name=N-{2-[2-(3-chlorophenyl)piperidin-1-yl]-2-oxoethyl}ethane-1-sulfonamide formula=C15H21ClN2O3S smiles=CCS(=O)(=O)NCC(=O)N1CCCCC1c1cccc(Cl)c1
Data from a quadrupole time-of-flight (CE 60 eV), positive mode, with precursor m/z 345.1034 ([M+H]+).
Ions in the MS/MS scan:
89.039/4 (C7H5+)|99.000/2|115.055/17 (C9H7+)|116.062/26 (C9H8+)|125.016/100 (C7H6Cl+)|127.055/4 (C10H7+)|128.063/15 (C10H8+)|129.071/30 (C10H9+)|143.087/6 (C11H11+)|144.094/10 (C11H12+)|151.032/19|163.032/7
